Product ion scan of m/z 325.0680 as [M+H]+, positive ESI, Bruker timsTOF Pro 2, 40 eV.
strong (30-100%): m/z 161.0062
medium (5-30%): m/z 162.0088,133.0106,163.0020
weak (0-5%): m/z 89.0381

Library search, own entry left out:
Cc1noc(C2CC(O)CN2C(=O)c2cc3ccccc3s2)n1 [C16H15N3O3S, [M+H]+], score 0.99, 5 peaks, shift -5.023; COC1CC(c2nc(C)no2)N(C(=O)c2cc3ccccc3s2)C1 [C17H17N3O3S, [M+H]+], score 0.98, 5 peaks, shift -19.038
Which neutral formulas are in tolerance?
C9H19F2O6PS (-0.2 ppm), C14H16N2O3S2 (+1.5 ppm), C12H18FO5PS (+3.3 ppm); 92 CHNOPSFCl formulas within 10 ppm
Identify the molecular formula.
C14H16N2O3S2
Major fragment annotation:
161.0062 C9H5OS+, 133.0106 C8H5S+
Unsaturation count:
8
Structure, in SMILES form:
NS(=O)(=O)CC1CCN(C(=O)c2cc3ccccc3s2)C1
